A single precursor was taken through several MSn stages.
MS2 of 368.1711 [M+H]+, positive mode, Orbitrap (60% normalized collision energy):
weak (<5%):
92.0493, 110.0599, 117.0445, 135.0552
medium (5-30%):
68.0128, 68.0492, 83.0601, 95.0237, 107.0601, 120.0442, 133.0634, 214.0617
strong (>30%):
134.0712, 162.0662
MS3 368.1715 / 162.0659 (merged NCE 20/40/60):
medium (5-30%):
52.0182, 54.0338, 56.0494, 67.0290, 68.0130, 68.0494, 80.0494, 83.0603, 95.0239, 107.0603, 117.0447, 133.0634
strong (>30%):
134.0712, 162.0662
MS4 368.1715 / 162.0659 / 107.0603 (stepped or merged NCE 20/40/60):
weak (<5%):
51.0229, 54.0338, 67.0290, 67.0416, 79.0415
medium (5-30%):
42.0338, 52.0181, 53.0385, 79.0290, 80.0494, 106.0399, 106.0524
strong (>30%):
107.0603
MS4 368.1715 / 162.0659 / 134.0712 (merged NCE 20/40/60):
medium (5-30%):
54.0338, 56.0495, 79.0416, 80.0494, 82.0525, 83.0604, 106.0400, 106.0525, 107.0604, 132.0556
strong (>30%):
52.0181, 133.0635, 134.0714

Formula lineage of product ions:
C19H22N5O3+, minus C11H14N2O2 gives C8H8N3O+, minus C2HNO gives C6H7N2+
C19H22N5O3+, minus C11H14N2O2 gives C8H8N3O+, minus CO gives C7H8N3+
1. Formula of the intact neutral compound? C19H21N5O3
2. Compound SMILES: Nc1nc(C2CC2)ncc1C(=O)Nc1cccc(C(=O)N2CCOCC2)c1
